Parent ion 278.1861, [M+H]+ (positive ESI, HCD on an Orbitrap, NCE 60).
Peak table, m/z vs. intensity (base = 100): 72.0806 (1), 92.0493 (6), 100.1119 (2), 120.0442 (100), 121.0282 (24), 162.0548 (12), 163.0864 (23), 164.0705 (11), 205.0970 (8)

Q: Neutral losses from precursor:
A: C4H11N (diethylamine) to 205.0970
Q: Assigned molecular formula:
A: C15H23N3O2
Q: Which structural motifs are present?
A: amide; tertiary amine; benzene ring
Q: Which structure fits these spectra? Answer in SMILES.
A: CCN(CC)CCNC(=O)c1ccc(NC(C)=O)cc1
Q: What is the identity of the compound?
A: N-Acetylprocainamide
